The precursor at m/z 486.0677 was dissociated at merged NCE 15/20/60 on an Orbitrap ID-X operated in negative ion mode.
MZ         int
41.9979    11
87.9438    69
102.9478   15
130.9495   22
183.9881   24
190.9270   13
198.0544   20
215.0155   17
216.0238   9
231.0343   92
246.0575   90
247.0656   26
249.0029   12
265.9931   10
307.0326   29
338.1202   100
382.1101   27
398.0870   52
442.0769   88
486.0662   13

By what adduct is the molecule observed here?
[M-H]-
MONOISOTOPIC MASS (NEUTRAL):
487.0759
Based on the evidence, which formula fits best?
C23H21NO7S2
Fragment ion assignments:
442.0769 C22H20NO5S2-, 398.0870 C21H20NO3S2-, 382.1101 C21H20NO4S-
What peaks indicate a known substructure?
41.9979 = cyanate
Inferred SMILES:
COc1cc(C2c3sc(=O)[nH]c3SCC2(CC(=O)O)C(=O)O)ccc1OCc1ccccc1
